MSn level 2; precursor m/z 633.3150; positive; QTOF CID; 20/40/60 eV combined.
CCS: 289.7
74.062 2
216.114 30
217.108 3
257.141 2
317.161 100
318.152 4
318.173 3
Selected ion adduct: [2M+H]+
Neutral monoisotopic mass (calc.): 316.1535
Chemical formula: C16H20N4O3
Q: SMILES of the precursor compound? CCc1cc(=O)[nH]c(-c2cccc(NC(=O)C(N)COC)c2)n1
